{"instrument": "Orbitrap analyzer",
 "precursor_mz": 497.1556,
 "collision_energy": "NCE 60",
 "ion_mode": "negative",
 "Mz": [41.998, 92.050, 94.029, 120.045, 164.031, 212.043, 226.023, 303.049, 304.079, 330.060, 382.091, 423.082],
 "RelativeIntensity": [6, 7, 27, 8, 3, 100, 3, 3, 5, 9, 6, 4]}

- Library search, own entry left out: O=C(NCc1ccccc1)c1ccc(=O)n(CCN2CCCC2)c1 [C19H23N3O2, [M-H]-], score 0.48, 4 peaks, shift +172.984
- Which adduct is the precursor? [M-H]-
- Formulas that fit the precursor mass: C16H32ClFN2O12 (+0.2 ppm), C24H21F3N6O3 (+0.3 ppm), C27H28FO6P (+4.3 ppm); 211 CHNOPSFCl formulas within 5 ppm
- Give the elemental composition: C24H21F3N6O3
- Motif-indicating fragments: 41.998 = cyanate
- Structural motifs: amide, pyridine, pyrazole, trifluoromethyl
- Please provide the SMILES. CCOCCn1cc(C(=O)Nc2ccc(-n3nc(-c4cccnc4)cc3C(F)(F)F)cn2)ccc1=O
